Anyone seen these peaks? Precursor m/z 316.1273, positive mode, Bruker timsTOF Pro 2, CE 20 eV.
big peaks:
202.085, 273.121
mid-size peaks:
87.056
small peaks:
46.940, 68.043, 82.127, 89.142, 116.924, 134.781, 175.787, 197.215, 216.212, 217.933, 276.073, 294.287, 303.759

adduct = [M+H]+
formula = C14H16F3N3O2
smiles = FC(F)(F)c1ccccc1C1CC1NC(=O)C(C)NC(N)=O
